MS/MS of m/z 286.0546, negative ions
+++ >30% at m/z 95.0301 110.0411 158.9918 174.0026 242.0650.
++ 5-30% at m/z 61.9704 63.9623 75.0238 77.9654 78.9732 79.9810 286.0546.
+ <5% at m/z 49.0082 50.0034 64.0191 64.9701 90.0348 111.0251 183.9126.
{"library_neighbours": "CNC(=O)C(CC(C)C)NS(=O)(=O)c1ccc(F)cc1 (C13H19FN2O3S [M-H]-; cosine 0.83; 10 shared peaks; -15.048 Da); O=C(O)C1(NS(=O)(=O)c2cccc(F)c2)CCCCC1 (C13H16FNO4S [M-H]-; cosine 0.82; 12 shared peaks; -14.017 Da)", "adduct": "[M-H]-", "neutral_mass": "287.0628", "candidate_formulas": "C15H11ClFN3 (-2.4 ppm), C12H14FNO4S (-3.1 ppm), C7H17N3O5S2 (+3.2 ppm), C10H20Cl2NO2P (+3.5 ppm); 18 CHNOPSFCl formulas within 5 ppm", "formula": "C12H14FNO4S", "fragments": "174.0026 C6H5FNO2S-, 158.9918 C6H4FO2S-, 95.0301 C6H4F-", "smiles": "O=C(O)C1CCN(S(=O)(=O)c2ccc(F)cc2)CC1", "name": "1-[(4-fluorophenyl)sulfonyl]-4-piperidinecarboxylic acid", "instrument": "Orbitrap ID-X, MSn scans merged into one pseudo-MS2", "collision_energy": "NCE 20/30/40/60 merged"}
